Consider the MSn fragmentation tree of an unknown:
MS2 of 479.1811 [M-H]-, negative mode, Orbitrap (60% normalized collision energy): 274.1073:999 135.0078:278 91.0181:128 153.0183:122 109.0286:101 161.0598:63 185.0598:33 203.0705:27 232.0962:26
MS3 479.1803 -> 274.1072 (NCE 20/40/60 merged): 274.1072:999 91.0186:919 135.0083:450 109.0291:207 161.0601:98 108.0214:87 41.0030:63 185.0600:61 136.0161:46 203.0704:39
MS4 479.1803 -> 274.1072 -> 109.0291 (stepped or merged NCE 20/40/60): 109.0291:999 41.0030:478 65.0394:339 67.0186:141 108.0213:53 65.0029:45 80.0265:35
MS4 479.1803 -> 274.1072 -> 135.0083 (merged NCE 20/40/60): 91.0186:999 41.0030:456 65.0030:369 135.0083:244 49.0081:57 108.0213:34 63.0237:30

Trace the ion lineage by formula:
C26H27N2O7- -(C11H11NO3)-> C15H16NO4- -(C9H11NO2)-> C6H5O2-
C26H27N2O7- -(C11H11NO3)-> C15H16NO4- -(C8H13NO)-> C7H3O3-
Which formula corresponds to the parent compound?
C26H28N2O7
Structure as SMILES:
CC(=O)N1CCC2(CC1)CC(=O)c1ccc(OCC(=O)NC(Cc3ccccc3)C(=O)O)cc1O2
